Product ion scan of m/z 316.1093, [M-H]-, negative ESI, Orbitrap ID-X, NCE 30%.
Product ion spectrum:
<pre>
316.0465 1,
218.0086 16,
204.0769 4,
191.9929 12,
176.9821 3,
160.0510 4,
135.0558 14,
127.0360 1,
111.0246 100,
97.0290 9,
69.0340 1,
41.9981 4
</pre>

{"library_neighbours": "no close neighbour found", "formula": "C16H16FN3O3", "smiles": "NC(=O)c1cccc(NC(=O)NCCOc2ccc(F)cc2)c1"}
